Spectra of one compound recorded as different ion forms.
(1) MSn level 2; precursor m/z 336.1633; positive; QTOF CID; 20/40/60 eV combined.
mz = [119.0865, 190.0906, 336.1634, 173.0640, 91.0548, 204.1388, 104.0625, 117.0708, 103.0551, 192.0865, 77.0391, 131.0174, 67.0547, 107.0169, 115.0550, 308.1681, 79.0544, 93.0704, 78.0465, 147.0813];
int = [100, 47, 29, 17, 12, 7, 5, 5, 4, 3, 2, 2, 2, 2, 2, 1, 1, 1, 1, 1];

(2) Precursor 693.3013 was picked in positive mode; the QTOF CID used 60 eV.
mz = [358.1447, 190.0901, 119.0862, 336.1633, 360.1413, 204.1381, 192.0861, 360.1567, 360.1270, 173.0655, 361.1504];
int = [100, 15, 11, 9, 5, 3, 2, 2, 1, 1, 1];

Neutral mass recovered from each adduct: 335.1560 from 336.1633 as [M+H]+; 335.1560 from 693.3013 as [2M+Na]+.
Formula	C18H25NO3S
Fragments	from the [M+H]+ precursor, 204.1388 C13H18NO+, 190.0906 C8H16NO2S+, 173.0640 C8H13O2S+, 119.0865 C9H11+, 91.0548 C7H7+
Smiles	C1CC1C1CS(=O)(=O)CCCN1C(=O)Cc1cccc(CC)c1
Name	3-cyclopropyl-4-[2-(3-ethylphenyl)acetyl]-1lambda6,4-thiazepane-1,1-dione
